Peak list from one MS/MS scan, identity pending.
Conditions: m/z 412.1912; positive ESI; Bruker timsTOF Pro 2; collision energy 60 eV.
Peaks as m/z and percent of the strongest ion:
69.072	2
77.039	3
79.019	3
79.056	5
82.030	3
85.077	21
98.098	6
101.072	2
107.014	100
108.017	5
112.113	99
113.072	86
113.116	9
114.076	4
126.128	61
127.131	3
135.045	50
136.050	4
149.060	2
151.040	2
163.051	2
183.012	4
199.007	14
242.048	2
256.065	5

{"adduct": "[M+H]+", "neutral_mass": "411.1828", "precursor_ion": "C19H30N3O5S+", "fragments": "135.045 C8H7O2+, 126.128 C8H16N+, 113.072 C5H9N2O+, 112.113 C7H14N+, 107.014 C6H3O2+", "formula": "C19H29N3O5S", "rdbe": "7", "groups": "amide; tertiary amine; sulfonamide; benzene ring", "smiles": "CNC(=O)CN(CCN(C)C1CCCC1)S(=O)(=O)c1cccc2c1OCCO2", "name": "2-(N-{2-[cyclopentyl(methyl)amino]ethyl}-2,3-dihydro-1,4-benzodioxine-5-sulfonamido)-N-methylacetamide"}
